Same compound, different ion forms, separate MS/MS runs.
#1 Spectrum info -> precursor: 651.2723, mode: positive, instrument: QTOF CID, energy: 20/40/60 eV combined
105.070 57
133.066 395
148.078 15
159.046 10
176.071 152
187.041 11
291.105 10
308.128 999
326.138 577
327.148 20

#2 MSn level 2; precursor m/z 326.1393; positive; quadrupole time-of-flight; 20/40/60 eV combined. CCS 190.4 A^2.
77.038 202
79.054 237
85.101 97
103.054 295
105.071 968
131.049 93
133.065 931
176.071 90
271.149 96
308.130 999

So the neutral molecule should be 325.1325 from 651.2723 as [2M+H]+, 325.1320 from 326.1393 as [M+H]+.
What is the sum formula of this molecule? C19H19NO4. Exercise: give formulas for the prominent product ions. from the [2M+H]+ precursor, 326.138 C19H20NO4+, 308.128 C19H18NO3+, 176.071 C10H10NO2+, 133.066 C9H9O+, 105.070 C8H9+. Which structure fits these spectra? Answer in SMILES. c1cccc2c1OCC(C(=O)NCCc1cccc(C(=O)O)c1)C2.
